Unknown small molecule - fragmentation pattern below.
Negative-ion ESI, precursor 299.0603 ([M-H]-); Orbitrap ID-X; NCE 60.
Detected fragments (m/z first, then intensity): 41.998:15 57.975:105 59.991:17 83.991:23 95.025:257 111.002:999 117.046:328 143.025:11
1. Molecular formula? C14H12N4O2S
2. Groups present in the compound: nitrile, carbamate, thioether, benzene ring, pyrimidine
3. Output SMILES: c1c(C#N)cccc1NC(=O)OCCSc1ncccn1
4. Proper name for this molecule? 2-(2-pyrimidinylsulfanyl)ethyl 3-cyanophenylcarbamate
